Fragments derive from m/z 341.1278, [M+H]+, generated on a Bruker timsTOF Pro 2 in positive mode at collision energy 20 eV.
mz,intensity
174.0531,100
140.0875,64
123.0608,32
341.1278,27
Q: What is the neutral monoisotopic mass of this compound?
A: 340.1199
Q: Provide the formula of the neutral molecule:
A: C17H16F4N2O
Q: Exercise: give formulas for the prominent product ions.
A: 140.0875 C8H11FN+, 123.0608 C8H8F+
Q: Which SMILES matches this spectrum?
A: O=C(CNc1cccc(C(F)(F)F)c1)NCCc1ccc(F)cc1
Q: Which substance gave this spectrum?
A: N-[2-(4-fluorophenyl)ethyl]-2-{[3-(trifluoromethyl)phenyl]amino}acetamide
